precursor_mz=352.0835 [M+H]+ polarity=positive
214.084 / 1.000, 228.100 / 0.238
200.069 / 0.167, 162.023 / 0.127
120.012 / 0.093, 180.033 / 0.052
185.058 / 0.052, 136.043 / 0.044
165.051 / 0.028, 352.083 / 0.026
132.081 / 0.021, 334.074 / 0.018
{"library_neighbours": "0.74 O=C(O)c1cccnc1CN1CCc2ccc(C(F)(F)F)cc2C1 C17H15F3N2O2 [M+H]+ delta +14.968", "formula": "C14H16F3NO4S", "fragments": "228.100 C12H13F3N+, 214.084 C11H11F3N+, 200.069 C10H9F3N+, 185.058 C10H8F3+, 180.033 C5H10NO4S+, 136.043 C4H10NO2S+, 120.012 C3H6NO2S+", "groups": "carboxylic acid, sulfone, tertiary amine, benzene ring, trifluoromethyl", "smiles": "O=C(O)CS(=O)(=O)CCN1CCc2ccc(C(F)(F)F)cc2C1", "instrument": "Bruker timsTOF Pro 2", "collision_energy": "40 eV", "ccs": "175.8"}
